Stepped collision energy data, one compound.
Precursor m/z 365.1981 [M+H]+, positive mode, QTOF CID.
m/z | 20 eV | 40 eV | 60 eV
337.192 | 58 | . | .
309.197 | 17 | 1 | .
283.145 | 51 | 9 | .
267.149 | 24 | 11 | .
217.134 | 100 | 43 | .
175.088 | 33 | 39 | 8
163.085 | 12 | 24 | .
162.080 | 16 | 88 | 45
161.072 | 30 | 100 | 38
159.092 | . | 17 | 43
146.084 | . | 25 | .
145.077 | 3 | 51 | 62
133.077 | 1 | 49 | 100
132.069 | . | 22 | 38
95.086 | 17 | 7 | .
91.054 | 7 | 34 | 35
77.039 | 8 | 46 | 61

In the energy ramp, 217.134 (C13H17N2O+) starts as the base peak and 133.077 (C8H9N2+) ends as it.
Q: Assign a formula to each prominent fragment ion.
337.192 C21H25N2O2+, 309.197 C20H25N2O+, 283.145 C17H19N2O2+, 267.149 C17H19N2O+, 217.134 C13H17N2O+, 175.088 C10H11N2O+, 162.080 C9H10N2O+, 161.072 C9H9N2O+
MolecularFormula:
C21H24N4O2
Connectivity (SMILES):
C#CCCC1(CCC(=O)Nc2ccc3c(c2)CCC(=O)N3CC2CC2)N=N1
